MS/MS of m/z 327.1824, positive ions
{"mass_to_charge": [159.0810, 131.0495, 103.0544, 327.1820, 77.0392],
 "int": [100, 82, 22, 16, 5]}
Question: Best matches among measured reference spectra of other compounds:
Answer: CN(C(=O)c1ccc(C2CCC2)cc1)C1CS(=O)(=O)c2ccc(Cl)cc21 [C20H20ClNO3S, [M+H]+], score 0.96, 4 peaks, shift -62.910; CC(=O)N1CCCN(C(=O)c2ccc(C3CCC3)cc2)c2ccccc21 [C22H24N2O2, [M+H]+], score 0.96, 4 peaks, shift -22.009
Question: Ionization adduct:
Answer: [M+H]+
Question: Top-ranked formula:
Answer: C18H22N4O2
Question: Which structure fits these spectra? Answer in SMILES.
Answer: Cn1ncnc1C1COCCN1C(=O)c1ccc(C2CCC2)cc1
Question: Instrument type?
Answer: Bruker timsTOF Pro 2
Question: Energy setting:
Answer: stepped 20/40/60 eV
Question: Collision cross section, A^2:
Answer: 182.3
